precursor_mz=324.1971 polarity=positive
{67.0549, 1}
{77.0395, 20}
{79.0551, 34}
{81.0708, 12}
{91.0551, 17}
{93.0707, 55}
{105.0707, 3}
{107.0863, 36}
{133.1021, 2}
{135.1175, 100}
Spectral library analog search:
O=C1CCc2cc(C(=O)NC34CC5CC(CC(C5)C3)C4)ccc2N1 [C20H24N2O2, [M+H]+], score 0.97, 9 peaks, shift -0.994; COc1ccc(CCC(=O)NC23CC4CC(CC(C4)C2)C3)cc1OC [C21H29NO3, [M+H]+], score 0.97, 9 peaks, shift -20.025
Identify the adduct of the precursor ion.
[M+H]+
Give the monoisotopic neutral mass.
323.1885
Based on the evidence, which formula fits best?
C21H25NO2
Label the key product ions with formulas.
135.1175 C10H15+; 107.0863 C8H11+; 105.0707 C8H9+; 93.0707 C7H9+; 91.0551 C7H7+; 81.0708 C6H9+; 79.0551 C6H7+; 77.0395 C6H5+
What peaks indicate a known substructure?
77.0395 = phenyl
Degree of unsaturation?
10
Best-matching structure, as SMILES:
O=C(CCc1cc2ccccc2o1)NC12CC3CC(CC(C3)C1)C2
Which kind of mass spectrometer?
Bruker timsTOF Pro 2
Collision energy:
60 eV
Collision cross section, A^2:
178.8
